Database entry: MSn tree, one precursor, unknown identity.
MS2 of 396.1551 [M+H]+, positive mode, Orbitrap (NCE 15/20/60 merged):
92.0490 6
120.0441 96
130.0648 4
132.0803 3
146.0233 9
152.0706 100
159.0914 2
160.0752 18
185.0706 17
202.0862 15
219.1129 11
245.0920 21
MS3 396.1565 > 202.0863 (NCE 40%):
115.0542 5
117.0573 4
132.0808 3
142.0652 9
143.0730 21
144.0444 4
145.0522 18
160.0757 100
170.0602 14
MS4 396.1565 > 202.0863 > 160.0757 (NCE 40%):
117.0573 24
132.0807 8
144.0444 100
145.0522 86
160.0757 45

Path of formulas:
C21H22N3O5+ -(C9H10N2O3)-> C12H12NO2+ -(C2H2O)-> C10H10NO+
Formula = C21H21N3O5
Smiles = c12ccccc1c(CC(NC(=O)Nc1ccccc1C(=O)OC)C(=O)OC)c[nH]2
